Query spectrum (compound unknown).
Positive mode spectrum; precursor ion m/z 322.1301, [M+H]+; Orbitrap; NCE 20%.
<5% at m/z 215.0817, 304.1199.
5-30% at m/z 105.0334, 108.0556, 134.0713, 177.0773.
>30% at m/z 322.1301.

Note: [M+H]+ assumed; M = 322.1301 - 1.0073 = 321.1228 Da.
Exam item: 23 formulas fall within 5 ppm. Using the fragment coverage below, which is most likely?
C17H15N5O2 +0.8 ppm, 100%
C14H16FN5O3 -2.8 ppm, 100%
C9H19N7O4S +2.8 ppm, 67%
C12H16ClN9 +3.4 ppm, 93%
C12H15F4N5O +4.8 ppm, 93%
Coverage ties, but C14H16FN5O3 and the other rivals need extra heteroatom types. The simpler C17H15N5O2 is right (+0.8 ppm; RDBE 13).
Major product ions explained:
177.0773 C8H9N4O+, loss of C9H7NO
134.0713 C7H8N3+, loss of C10H8N2O2
108.0556 C5H6N3+, loss of C12H10N2O2
Possible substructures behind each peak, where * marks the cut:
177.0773 *C(=O)NC1CN(c2cnccn2)C1
134.0713 *C1CN(c2cnccn2)C1
Structure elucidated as C1C(NC(=O)c2cc(-c3ccccc3)on2)CN1c1cnccn1; its formula is C17H15N5O2.
